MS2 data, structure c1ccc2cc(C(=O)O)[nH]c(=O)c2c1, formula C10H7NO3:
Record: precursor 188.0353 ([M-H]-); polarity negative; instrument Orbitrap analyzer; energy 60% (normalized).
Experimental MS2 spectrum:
masses = np.array([144.0457, 116.0508, 41.9984, 117.0348])
heights = np.array([1.00, 0.41, 0.08, 0.02])
label = ["C9H6NO-", "C8H6N-", "CNO-", ""]
